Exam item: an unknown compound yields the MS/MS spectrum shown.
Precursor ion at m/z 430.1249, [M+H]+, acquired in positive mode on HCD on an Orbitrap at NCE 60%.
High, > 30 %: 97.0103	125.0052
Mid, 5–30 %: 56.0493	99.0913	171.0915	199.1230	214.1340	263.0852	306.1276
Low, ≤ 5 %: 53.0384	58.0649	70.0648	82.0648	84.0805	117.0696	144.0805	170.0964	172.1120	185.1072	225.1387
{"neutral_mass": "429.1181", "precursor_ion": "C21H24N3O3S2+", "fragments": "171.0915 C11H11N2+, 125.0052 C6H5OS+, 97.0103 C5H5S+", "formula": "C21H23N3O3S2", "rdbe": "12", "groups": "amide; sulfonamide; benzene ring; thiophene", "smiles": "C1CN(C(=O)Cc2cccs2)CCN(C2=NS(=O)(=O)C(c3ccccc3)=C2C)C1", "name": "1-[4-(4-METHYL-1,1-DIOXIDO-5-PHENYL-3-ISOTHIAZOLYL)-1,4-DIAZEPAN-1-YL]-2-(2-THIENYL)ETHANONE"}
